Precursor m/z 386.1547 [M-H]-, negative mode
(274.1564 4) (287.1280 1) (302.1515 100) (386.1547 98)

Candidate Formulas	C20H25N3O3S (+0.8 ppm), C13H31ClN5O2PS (-1.3 ppm), C18H30NO4PS (-3.5 ppm), C10H26FN9O2S2 (-3.9 ppm); 95 CHNOPSFCl formulas within 10 ppm
Formula	C20H25N3O3S
Precursor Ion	C20H24N3O3S-
Fragments	302.1515 C16H20N3O3-, 274.1564 C15H20N3O2-
Rdbe	10
Name	N-[1-(2-methoxyphenyl)piperidin-4-yl]-2-[(thiophen-2-yl)formamido]propanamide
Smiles	COc1ccccc1N1CCC(NC(=O)C(C)NC(=O)c2cccs2)CC1
Instrument	Bruker timsTOF Pro 2
Collision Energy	20 eV
Ccs	193.4
